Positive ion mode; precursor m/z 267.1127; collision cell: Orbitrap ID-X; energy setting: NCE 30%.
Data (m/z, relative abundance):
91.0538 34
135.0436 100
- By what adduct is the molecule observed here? [M+H]+
- If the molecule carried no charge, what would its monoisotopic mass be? 266.1055
- Product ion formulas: 91.0538 C7H7+
- Neutral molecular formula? C16H14N2O2
- Please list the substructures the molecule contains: methoxy; benzene ring
- Any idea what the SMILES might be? COc1ccc(-c2nc(Cc3ccccc3)no2)cc1
